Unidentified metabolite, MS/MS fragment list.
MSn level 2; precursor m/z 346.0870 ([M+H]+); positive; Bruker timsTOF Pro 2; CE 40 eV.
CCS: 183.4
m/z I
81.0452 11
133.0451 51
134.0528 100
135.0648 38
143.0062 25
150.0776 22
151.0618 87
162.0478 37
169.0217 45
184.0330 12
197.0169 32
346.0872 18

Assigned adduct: [M+H]+. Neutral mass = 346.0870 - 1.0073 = 345.0797 Da.
Elemental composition C16H13ClFN5O (+1.3 ppm, RDBE 12), picked from 91 formulas within 10 ppm.
Fragment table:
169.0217 C9H7ClF+, loss of C7H7N5O
150.0776 C6H8N5+, loss of C10H6ClFO
143.0062 C7H5ClF+, loss of C9H9N5O
134.0528 C9H7F+, loss of C7H7ClN5O
133.0451 C9H6F+, loss of C7H8ClN5O
81.0452 C4H5N2+, loss of C12H9ClFN3O
Substructures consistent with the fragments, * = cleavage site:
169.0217 *C1CC1c1c(F)cccc1Cl
143.0062 *C(*)c1c(F)cccc1Cl
134.0528 *c1cccc(F)c1C1CC1*
133.0451 *c1cccc(F)c1C1CC1*
With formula C16H13ClFN5O, the structure that explains the spectrum is CNc1cc(-c2noc(C3CC3c3c(F)cccc3Cl)n2)ncn1.
A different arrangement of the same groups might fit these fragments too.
